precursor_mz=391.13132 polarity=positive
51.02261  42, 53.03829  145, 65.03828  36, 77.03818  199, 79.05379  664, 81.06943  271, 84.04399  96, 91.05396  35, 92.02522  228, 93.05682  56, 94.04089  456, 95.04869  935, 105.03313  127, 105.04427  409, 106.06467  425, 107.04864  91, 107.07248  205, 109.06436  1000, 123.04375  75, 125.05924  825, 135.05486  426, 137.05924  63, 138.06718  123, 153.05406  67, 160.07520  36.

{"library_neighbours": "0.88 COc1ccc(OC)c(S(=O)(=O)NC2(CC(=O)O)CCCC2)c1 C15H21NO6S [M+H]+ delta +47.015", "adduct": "[M+H]+", "neutral_mass": "390.1249", "formula": "C19H22N2O5S", "precursor_ion": "C19H23N2O5S+", "fragments": "125.05924 C7H9O2+, 109.06436 C7H9O+, 106.06467 C7H8N+, 95.04869 C6H7O+, 94.04089 C6H6O+, 92.02522 C6H4O+, 81.06943 C6H9+, 79.05379 C6H7+", "smiles": "N1(c2ccccc2)CC(CNS(=O)(=O)c2cc(OC)ccc2OC)CC1=O", "instrument": "Orbitrap ID-X", "collision_energy": "NCE 60%"}
